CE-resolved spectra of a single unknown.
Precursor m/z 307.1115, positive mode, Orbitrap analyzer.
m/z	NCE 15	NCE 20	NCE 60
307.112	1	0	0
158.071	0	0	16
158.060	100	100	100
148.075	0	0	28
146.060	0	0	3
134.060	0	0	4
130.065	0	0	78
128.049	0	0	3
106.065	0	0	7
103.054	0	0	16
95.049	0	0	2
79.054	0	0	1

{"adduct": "[M+H]+", "formula": "C15H18N2O3S", "smiles": "c1c(C(=O)NC(CCSC)C(=O)O)ccc2ccn(C)c12", "name": "EiM08-36790"}
